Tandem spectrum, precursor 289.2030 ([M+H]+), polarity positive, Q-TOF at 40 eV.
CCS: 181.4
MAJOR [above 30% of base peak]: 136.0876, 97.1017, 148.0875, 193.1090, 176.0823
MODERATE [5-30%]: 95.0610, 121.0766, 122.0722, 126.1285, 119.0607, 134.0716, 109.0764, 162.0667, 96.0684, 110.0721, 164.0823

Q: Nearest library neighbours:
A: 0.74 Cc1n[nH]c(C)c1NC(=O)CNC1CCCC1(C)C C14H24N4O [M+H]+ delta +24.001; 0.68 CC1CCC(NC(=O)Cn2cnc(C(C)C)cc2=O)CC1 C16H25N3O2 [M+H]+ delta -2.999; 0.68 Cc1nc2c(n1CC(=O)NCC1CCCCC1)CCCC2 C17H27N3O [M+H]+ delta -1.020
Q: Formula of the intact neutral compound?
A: C16H24N4O
Q: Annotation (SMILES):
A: Cc1c(-c2cc(CNC3CCCC3(C)C)on2)cnn1C
